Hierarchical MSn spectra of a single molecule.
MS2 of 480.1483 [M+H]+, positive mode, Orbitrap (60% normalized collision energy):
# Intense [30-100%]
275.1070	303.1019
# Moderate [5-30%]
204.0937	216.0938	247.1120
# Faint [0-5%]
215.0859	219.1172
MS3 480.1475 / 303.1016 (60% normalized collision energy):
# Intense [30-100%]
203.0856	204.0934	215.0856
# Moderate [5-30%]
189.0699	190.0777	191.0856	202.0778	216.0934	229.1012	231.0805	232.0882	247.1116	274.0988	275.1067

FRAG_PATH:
C26H26NO6S+, minus C6H11NO3S gives C20H15O3+
What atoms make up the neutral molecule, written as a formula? C26H25NO6S
Structure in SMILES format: CSCCC(NC(=O)Cc1c(C)c2cc3c(-c4ccc(C)cc4)coc3cc2oc1=O)C(=O)O
Q: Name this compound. EiM07-29218
